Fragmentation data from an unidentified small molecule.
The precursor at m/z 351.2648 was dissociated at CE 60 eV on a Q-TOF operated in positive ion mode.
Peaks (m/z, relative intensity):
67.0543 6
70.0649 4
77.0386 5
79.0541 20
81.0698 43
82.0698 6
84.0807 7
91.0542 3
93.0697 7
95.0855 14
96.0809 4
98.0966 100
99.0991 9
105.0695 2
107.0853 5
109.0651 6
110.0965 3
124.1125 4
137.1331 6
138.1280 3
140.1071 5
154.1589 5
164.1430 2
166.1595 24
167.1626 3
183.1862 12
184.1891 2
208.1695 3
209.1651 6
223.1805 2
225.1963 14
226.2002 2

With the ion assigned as [M+H]+, the free molecule has mass 351.2648 - 1.0073 = 350.2575.
Got 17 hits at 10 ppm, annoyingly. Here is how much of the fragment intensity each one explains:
C13H34N8OS -0.3 ppm, 76%
C20H34N2O3 +1.7 ppm, 94%
C18H31FN6 -5.4 ppm, 90%
C16H30N8O +9.3 ppm, 94%
No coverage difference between C20H34N2O3 and C16H30N8O was observed; formula = C20H34N2O3 (+1.7 ppm, RDBE 5).
Fragments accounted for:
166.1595 C11H20N+, loss of C9H15NO3
98.0966 C6H12N+, loss of C14H23NO3
95.0855 C7H11+, loss of C13H24N2O3
81.0698 C6H9+, loss of C14H26N2O3
79.0541 C6H7+, loss of C14H28N2O3
Structural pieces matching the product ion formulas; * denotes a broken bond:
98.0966 *C1CCCCCN1*
81.0698 *CC1(*)CCCC1
79.0541 *CC1(*)CCCC1
These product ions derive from CC(=O)N1CCCCCC1C1CCN(C(=O)CC2(O)CCCC2)CC1, molecular formula C20H34N2O3.
